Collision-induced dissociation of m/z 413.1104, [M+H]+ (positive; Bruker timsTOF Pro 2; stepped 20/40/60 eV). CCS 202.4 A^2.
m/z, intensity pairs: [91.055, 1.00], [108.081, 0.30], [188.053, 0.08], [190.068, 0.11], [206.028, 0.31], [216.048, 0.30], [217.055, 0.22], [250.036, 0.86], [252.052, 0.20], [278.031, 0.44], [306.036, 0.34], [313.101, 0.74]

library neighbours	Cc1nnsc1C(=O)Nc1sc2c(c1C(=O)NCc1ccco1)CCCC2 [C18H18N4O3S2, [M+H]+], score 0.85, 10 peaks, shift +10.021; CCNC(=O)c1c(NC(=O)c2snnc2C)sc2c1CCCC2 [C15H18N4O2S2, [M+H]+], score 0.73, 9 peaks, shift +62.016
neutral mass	412.1028
candidate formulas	C20H20N4O2S2 (+0.9 ppm), C14H26Cl2N6S2 (-1.5 ppm), C17H18F2N4O4S (+3.5 ppm), C17H22Cl2N6S (+6.7 ppm); 243 CHNOPSFCl formulas within 10 ppm
formula	C20H20N4O2S2
precursor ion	C20H21N4O2S2+
fragments	313.101 C17H17N2O2S+, 306.036 C13H12N3O2S2+, 206.028 C10H8NO2S+, 108.081 C7H10N+, 91.055 C7H7+
diagnostic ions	91.055 = benzyl/tropylium
smiles	Cc1nnsc1C(=O)Nc1sc2c(c1C(=O)NCc1ccccc1)CCCC2
